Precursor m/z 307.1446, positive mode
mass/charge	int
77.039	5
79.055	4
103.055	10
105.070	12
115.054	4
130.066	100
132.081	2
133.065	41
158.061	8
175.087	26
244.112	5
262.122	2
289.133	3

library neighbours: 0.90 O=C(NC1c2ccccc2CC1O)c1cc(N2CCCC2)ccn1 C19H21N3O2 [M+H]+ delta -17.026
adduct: [M+H]+
formula: C19H18N2O2
fragments: 175.087 C10H11N2O+, 133.065 C9H9O+, 130.066 C9H8N+, 105.070 C8H9+, 103.055 C8H7+
groups: amide; alcohol; benzene ring; indole
smiles: O=C(Cc1c[nH]c2ccccc12)NC1c2ccccc2CC1O
instrument: Bruker timsTOF Pro 2
collision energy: stepped 20/40/60 eV
ccs: 256.0
